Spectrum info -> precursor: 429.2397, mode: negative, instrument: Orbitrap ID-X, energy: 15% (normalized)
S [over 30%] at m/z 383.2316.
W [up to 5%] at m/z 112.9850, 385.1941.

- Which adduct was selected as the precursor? [M+HCOO]-
- Exact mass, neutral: 384.2413
- Formula: C23H32N2O3
- Identify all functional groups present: phenol; alcohol; benzene ring
- Which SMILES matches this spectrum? CC1CCC2C(C)(C)C(O)CCC2(C)C12Cc1c(O)cc3c(c1O2)C(N)=NC3
